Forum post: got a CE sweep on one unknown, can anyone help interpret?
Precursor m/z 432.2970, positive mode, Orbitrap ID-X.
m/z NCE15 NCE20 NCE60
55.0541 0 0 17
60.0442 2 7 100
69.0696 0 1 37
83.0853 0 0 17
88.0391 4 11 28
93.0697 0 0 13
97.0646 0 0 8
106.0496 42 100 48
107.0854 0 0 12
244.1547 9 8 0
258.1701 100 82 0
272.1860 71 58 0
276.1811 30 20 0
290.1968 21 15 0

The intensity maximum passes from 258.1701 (C13H24NO4+) at low energy to 60.0442 (C2H6NO+) at high energy.
Adduct: [M+H]+
Fragments: 290.1968 C14H28NO5+, 276.1811 C13H26NO5+, 272.1860 C14H26NO4+, 258.1701 C13H24NO4+, 107.0854 C8H11+, 106.0496 C3H8NO3+, 93.0697 C7H9+, 88.0391 C3H6NO2+
Formula: C22H41NO7
Class: Carboxylic acids and derivatives / Amino acids, peptides, and analogues
Smiles: CCC(C)CCC(O)CC(=O)OC(CCCCC(C)C)CC(=O)NC(CO)C(=O)O
